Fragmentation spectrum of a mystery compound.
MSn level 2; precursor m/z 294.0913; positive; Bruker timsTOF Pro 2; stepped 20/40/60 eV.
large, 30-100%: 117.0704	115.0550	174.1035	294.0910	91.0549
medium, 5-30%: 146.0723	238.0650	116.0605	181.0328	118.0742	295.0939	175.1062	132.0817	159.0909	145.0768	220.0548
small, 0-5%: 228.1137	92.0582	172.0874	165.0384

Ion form [M+H]+; neutral M computed as 294.0913 - 1.0073 = 293.0840.
How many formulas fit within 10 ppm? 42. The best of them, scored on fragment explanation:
C13H15N3O3S +2.1 ppm, 98%
C8H10F3N7O2 -2.7 ppm, 88%
C9H14F2N5O2P -4.4 ppm, 93%
C15H16ClNO3 +7.3 ppm, 88%
C6H15F3N5O3P -8.3 ppm, 88%
We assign C13H15N3O3S, which fits the MS/MS peaks best (+2.1 ppm; RDBE = 8).
Key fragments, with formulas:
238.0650 C10H12N3O2S+, loss of C3H4O
220.0548 C10H10N3OS+, loss of C3H6O2 (methyl acetate or propionic acid)
181.0328 C9H9O2S+, loss of C4H7N3O
165.0384 C9H9OS+, loss of C4H7N3O2
117.0704 C9H9+, loss of C4H7N3O3S
115.0550 C9H7+, loss of C4H9N3O3S
91.0549 C7H7+, loss of C6H9N3O3S; benzyl/tropylium
Structural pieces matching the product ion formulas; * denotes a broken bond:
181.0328 *S(=O)(=O)c1ccc2c(c1)CCC2
117.0704 *c1ccc2c(c1)CCC2
115.0550 *c1ccc2c(c1)CCC2
Compound: c1cc(S(=O)(=O)Nc2noc(CC)n2)cc2c1CCC2; Formula: C13H15N3O3S
